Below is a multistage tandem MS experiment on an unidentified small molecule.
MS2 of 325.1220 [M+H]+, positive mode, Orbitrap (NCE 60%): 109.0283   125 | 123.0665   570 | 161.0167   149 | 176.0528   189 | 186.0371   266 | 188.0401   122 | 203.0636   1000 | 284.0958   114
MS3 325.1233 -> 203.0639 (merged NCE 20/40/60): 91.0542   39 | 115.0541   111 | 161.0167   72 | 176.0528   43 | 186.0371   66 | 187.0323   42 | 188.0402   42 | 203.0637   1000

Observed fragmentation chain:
C16H17N6S+ -(C5H6N4)-> C11H11N2S+
Question: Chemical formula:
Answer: C16H16N6S
Question: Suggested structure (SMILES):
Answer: Cc1nn(-c2ncnc3sc4c(c23)CCCCC4)c(N)c1C#N
